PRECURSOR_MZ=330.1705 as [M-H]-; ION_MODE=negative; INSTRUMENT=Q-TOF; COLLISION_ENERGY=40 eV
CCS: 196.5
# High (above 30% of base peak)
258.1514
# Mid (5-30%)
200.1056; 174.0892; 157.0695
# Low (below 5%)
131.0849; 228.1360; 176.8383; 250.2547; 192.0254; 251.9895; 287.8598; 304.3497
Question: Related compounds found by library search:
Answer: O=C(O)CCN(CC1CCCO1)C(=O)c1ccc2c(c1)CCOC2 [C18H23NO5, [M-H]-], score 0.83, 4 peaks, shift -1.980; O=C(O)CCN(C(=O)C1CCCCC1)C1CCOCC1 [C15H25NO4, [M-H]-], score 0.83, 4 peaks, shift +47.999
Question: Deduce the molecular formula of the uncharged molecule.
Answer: C19H25NO4
Question: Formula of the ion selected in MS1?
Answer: C19H24NO4-
Question: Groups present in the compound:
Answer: carboxylic acid, amide, benzene ring
Question: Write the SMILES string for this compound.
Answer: Cc1ccccc1C1CC1C(=O)N(CCC(=O)O)C1CCOCC1
